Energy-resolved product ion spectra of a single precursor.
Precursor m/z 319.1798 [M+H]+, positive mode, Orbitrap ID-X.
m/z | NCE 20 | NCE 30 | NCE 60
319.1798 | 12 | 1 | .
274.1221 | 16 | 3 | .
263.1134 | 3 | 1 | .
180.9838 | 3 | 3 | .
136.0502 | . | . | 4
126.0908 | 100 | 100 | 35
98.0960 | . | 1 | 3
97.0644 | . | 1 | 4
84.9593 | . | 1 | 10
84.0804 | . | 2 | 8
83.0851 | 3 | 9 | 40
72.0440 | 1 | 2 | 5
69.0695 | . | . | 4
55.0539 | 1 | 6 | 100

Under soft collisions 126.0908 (C7H12NO+) leads; under hard collisions 55.0539 (C4H7+) leads.
1. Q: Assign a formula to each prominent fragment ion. 274.1221 C11H20N3O3S+; 126.0908 C7H12NO+; 83.0851 C6H11+; 55.0539 C4H7+
2. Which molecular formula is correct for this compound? C13H26N4O3S
3. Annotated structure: CC1CCN(C(=O)N2CCN(S(=O)(=O)N(C)C)CC2)CC1
4. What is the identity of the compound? N,N-dimethyl-4-(4-methylpiperidine-1-carbonyl)piperazine-1-sulfonamide
